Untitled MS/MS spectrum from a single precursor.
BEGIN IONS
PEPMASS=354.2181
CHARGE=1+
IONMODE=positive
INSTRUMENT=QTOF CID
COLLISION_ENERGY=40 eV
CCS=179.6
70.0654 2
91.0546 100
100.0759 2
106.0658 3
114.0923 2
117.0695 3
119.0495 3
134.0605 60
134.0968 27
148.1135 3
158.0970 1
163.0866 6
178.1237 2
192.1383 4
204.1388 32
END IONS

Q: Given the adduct [M+H]+, what is the neutral mass? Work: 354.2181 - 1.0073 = 353.2108 Da.
Of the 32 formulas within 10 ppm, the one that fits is C21H27N3O2 (+1.4 ppm, RDBE 10).
Diagnostic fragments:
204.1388 C13H18NO+, loss of C8H10N2O
192.1383 C12H18NO+, loss of C9H10N2O
163.0866 C9H11N2O+, loss of C12H17NO
134.0968 C9H12N+, loss of C12H16N2O2
134.0605 C8H8NO+, loss of C13H20N2O
106.0658 C7H8N+, loss of C14H20N2O2
91.0546 C7H7+, loss of C14H21N3O2; benzyl/tropylium
Substructure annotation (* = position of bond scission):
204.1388 *CC1CN(Cc2ccccc2)CCCO1
192.1383 *C1CN(Cc2ccccc2)CCCO1
163.0866 *CNCc1cccc(C(N)=O)c1
134.0605 *Cc1cccc(C(N)=O)c1
ID: NC(=O)c1cccc(CNCC2CN(Cc3ccccc3)CCCO2)c1  FORMULA: C21H27N3O2
